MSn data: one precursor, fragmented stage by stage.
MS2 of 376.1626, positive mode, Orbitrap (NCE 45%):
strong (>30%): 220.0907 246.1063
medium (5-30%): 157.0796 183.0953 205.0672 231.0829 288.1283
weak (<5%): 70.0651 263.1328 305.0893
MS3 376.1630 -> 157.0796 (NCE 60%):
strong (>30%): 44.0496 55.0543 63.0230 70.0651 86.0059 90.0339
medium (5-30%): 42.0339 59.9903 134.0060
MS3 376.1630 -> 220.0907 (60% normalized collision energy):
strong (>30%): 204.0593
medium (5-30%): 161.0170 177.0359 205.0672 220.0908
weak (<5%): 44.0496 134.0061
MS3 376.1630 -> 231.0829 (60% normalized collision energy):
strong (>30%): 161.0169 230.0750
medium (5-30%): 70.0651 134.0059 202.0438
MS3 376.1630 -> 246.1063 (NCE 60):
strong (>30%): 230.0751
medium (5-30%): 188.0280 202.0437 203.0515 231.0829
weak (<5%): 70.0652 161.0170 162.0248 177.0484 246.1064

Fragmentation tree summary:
C18H26N5S2+ -(C11H13N3S)-> C7H13N2S+
C18H26N5S2+ -(C7H12N2S)-> C11H14N3S+
C18H26N5S2+ -(C6H13N2S)-> C12H13N3S+
C18H26N5S2+ -(C5H10N2S)-> C13H16N3S+
ADDUCT: [M+H]+
FORMULA: C18H25N5S2
SMILES: CC(C)c1cc2c(N3CCN(C4=NCC(C)(C)S4)CC3)ncnc2s1
NAME: MI-3
